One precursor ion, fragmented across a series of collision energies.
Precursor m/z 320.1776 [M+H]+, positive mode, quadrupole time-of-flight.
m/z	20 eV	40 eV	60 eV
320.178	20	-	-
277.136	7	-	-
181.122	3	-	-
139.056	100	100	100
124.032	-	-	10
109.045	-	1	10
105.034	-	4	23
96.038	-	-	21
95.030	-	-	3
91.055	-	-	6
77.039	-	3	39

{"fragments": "139.056 C8H8FO+, 109.045 C7H6F+, 96.038 C6H5F+", "formula": "C17H22FN3O2", "smiles": "n1[nH]c(C)c(C2COCCN2Cc2ccc(OC)c(F)c2)c1C"}
